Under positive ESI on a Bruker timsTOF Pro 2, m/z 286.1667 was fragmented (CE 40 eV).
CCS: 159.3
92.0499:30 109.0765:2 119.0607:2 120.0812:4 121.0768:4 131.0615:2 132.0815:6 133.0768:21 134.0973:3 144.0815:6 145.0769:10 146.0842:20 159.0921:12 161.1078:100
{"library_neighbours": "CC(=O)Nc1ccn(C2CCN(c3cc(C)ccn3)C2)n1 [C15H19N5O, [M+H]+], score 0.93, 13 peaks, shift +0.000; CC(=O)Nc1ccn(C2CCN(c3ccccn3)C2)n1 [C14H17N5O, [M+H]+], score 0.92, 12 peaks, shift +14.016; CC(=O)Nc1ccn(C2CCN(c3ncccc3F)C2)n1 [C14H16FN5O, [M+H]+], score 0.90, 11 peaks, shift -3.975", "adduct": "[M+H]+", "formula": "C15H19N5O", "precursor_ion": "C15H20N5O+", "fragments": "161.1078 C10H13N2+, 133.0768 C8H9N2+, 92.0499 C6H6N+", "rdbe": "9", "smiles": "c1cc(NC(C)=O)nn1C1CCN(c2cccc(C)n2)C1"}
